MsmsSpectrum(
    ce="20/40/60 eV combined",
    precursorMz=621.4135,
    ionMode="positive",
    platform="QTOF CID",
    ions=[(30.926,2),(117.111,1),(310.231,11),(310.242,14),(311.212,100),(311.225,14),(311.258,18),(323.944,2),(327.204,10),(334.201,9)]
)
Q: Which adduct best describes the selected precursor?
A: [2M+H]+
Q: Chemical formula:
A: C20H26N2O
